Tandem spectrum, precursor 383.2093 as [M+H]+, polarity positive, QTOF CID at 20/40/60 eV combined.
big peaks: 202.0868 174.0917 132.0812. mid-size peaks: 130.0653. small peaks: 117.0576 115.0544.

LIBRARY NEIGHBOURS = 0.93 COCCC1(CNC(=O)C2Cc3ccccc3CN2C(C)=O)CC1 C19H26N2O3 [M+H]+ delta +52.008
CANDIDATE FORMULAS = C18H27FN4O4 (+1.0 ppm), C14H32ClN6O2P (+1.9 ppm), C21H26N4O3 (+4.0 ppm), C18H27F5N2O (-6.1 ppm), C16H35N2O4PS (-9.1 ppm); 60 CHNOPSFCl formulas within 10 ppm
FORMULA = C21H26N4O3
PRECURSOR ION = C21H27N4O3+
GROUPS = amide; tertiary amine; benzene ring; piperazine
SMILES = CC(=O)N1Cc2ccccc2CC1C(=O)N1CCN(Cc2cc(C)no2)CC1
